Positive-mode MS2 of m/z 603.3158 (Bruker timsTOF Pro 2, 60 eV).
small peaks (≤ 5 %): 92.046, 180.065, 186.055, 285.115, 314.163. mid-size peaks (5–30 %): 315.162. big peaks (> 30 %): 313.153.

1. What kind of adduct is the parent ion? [2M+Na]+
2. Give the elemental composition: C16H22N2O3
3. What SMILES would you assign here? CN(CC1CCC1)C(=O)C1CCCN1C(=O)c1ccco1
4. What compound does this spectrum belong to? N-(cyclobutylmethyl)-1-(furan-2-carbonyl)-N-methylpyrrolidine-2-carboxamide
